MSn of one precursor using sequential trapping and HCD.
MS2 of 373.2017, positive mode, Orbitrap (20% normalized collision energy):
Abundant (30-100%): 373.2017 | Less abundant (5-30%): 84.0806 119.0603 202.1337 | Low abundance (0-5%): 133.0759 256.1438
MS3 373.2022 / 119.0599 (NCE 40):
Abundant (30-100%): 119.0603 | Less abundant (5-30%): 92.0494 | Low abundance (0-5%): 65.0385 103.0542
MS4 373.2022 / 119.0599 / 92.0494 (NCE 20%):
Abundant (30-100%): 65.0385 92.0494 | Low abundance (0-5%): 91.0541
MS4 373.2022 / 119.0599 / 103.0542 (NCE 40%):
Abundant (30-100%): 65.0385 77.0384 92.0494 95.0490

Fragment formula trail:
C23H25N4O+, minus C16H18N2O gives C7H7N2+, minus CHN gives C6H6N+
Precursor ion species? [M+H]+
Molecular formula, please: C23H24N4O
Please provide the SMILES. O=C(CCn1ccc2ccccc21)N1CCCCC1c1nc2ccccc2[nH]1
What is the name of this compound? 1-[2-(1H-benzimidazol-2-yl)piperidin-1-yl]-3-(1H-indol-1-yl)propan-1-one
